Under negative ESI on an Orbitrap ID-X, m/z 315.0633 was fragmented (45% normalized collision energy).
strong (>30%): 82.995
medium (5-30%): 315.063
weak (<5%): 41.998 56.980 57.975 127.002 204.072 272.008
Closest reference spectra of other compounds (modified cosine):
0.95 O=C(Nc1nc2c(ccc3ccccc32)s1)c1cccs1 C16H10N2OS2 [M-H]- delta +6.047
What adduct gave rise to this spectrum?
[M-H]-
Proposed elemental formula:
C16H16N2OS2
Key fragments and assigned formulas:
272.008 C13H8N2OS2-, 82.995 C4H3S-
SMILES:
C(=O)(Nc1nc2ccc(CCCC)cc2s1)c1cccs1
